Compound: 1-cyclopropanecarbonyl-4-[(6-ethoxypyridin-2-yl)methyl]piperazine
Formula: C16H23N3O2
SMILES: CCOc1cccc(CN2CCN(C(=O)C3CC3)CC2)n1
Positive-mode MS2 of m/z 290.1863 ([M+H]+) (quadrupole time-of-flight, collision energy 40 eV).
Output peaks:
high: [80.0503 [C5H6N+] 136.0762 [C8H10NO+] 151.0874 [C8H11N2O+] 194.1293 [C10H16N3O+] 222.1607 [C12H20N3O+]]
mid: [108.0450 [C6H6NO+] 138.0919 [C8H12NO+] 179.1184 [C10H15N2O+]]
